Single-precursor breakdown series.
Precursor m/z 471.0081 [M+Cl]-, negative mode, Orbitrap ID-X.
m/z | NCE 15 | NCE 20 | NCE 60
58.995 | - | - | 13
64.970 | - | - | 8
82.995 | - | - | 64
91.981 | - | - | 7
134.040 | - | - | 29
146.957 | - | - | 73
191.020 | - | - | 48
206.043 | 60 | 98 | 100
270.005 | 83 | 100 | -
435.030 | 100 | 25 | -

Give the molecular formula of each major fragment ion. 435.030 C19H16FN2O3S3-, 82.995 C4H3S-. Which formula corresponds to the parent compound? C19H17FN2O3S3. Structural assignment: CSc1cccc(NC(=O)c2sccc2S(=O)(=O)N(C)c2ccc(F)cc2)c1.
